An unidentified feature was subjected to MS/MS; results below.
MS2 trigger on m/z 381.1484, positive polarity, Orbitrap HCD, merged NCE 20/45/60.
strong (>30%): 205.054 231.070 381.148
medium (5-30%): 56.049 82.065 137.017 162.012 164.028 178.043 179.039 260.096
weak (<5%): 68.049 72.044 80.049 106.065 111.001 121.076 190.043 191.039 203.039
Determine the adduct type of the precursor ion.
[M+H]+
Ion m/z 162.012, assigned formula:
C7H4N3S+
Formula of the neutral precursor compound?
C19H20N6OS
Equivalents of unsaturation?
13
Assigned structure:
O=C(CN1CCN(c2ccnc(-c3nccs3)n2)CC1)Nc1ccccc1
